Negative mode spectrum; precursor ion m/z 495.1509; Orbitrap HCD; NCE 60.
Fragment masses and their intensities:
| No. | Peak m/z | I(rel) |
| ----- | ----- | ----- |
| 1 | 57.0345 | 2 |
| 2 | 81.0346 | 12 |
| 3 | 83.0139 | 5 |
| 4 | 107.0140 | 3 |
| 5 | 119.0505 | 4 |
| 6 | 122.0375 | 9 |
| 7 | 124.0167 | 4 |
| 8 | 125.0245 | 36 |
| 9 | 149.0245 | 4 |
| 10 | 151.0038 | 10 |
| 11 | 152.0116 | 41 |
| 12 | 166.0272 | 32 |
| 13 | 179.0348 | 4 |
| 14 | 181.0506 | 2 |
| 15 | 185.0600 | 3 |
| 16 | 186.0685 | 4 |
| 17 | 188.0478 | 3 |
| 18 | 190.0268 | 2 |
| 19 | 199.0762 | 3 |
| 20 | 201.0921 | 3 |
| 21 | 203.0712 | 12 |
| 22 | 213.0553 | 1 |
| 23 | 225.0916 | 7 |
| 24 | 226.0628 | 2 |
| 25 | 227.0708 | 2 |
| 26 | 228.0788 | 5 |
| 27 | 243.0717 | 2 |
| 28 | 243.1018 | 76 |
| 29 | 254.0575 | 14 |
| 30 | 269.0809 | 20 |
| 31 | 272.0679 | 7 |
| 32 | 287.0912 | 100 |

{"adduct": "[M+HCOO]-", "neutral_mass": "450.1526", "precursor_ion": "C23H27O12-", "fragments": "287.0912 C16H15O5-, 243.1018 C15H15O3-, 125.0245 C6H5O3-", "formula": "C22H26O10", "rdbe": "10", "class": "Phenylpropanoids and polyketides > Flavonoids > Flavonoid glycosides", "np_class": "Shikimates and Phenylpropanoids / Flavonoids / Chalcones", "groups": "ketone; phenol; alcohol; methoxy; glycoside; benzene ring", "smiles": "COc1cc(O)c(C(=O)CCc2ccc(O)cc2)c(OC2OC(CO)C(O)C(O)C2O)c1", "name": "Asebotin"}
